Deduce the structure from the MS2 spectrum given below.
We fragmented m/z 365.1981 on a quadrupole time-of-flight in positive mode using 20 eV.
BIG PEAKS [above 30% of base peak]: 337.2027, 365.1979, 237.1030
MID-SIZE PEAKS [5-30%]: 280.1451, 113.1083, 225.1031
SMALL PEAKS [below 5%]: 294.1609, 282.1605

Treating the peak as [M+H]+ leaves a neutral of 365.1981 - 1.0073 = 364.1908 Da.
Within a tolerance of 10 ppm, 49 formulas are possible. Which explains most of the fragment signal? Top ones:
C13H26ClFN8O +1.7 ppm, 100%
C21H24N4O2 +2.5 ppm, 100%
C11H22F2N10O2 +3.6 ppm, 100%
C13H28N6O4S +4.3 ppm, 100%
C14H21FN10O +6.7 ppm, 100%
Tied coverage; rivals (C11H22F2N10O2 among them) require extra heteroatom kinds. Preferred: C21H24N4O2, +2.5 ppm, RDBE 12.
Top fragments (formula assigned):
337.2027 C20H25N4O+, loss of carbon monoxide (CO)
280.1451 C17H18N3O+, loss of C4H7NO
237.1030 C15H13N2O+, loss of C6H12N2O
225.1031 C14H13N2O+, loss of C7H12N2O
113.1083 C6H13N2+, loss of C15H12N2O2
Fragment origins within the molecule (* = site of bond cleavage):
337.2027 *NCCCN(Cc1nc2ccccc2n1-c1ccc(OC)cc1)C(*)C
237.1030 *Cc1nc2ccccc2n1-c1ccc(OC)cc1
225.1031 *c1nc2ccccc2n1-c1ccc(OC)cc1
Name: 4-{[1-(4-methoxyphenyl)-1H-1,3-benzodiazol-2-yl]methyl}-3-methyl-1,4-diazepan-2-one; Formula: C21H24N4O2; SMILES: COc1ccc(-n2c(CN3CCCNC(=O)C3C)nc3ccccc32)cc1
